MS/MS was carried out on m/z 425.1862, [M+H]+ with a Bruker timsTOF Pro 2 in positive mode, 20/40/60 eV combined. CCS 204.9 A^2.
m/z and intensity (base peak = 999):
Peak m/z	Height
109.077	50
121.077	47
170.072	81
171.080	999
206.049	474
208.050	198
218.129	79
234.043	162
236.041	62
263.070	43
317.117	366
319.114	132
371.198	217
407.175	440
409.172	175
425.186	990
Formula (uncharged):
C22H25ClN6O
Which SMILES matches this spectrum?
Cc1cccc(NCC2CCCN2C(=O)c2nc(-n3nc(C)cc3C)ccc2Cl)n1
